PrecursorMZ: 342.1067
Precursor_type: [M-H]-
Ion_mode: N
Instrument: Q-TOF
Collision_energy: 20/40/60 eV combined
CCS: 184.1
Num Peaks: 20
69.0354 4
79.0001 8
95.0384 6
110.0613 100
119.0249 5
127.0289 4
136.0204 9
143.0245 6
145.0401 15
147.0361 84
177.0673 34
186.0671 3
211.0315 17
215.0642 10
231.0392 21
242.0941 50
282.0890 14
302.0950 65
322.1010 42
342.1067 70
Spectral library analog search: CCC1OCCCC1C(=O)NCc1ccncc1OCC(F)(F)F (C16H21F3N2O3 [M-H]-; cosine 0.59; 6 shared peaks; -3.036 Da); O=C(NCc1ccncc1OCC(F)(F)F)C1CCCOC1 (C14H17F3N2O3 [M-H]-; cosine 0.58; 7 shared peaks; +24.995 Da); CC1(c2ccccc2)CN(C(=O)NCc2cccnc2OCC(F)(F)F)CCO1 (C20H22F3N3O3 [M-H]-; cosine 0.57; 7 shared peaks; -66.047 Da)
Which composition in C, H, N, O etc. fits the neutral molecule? C15H16F3N3O3
Suggested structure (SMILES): c1(CNC(=O)c2oc(CC)nc2C)cccnc1OCC(F)(F)F
